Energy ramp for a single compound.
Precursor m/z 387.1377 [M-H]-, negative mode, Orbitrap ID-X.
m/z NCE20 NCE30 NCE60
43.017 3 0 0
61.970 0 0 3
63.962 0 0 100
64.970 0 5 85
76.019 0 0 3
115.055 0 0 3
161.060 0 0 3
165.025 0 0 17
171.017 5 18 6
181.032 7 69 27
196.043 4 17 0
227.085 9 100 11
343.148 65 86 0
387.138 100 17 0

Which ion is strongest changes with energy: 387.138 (C20H23N2O4S-) at the low end, 63.962 (O2S-) at the high end.
- Annotate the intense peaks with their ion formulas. 343.148 C19H23N2O2S-, 227.085 C10H15N2O2S-, 196.043 C9H10NO2S-, 181.032 C9H9O2S-, 165.025 C8H7NOS-, 64.970 HO2S-, 63.962 O2S-
- Neutral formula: C20H24N2O4S
- Enter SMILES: S(=O)(=O)(NCC(c1ccccc1)N(C)C)c1cc(C(=O)O)cc2c1CCC2
